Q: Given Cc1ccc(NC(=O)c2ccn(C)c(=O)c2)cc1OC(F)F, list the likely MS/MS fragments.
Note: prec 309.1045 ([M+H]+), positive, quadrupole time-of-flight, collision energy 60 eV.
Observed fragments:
abundant [>30%]: 80.0497 [C5H6N+] 109.0527 [C6H7NO+]
less abundant [5-30%]: 77.0383 [C6H5+] 78.0339 [C5H4N+] 108.0444 [C6H6NO+] 115.0550 143.0741 144.0802 154.0658 [C8H9FNO+] 155.0610 169.0767 170.0829
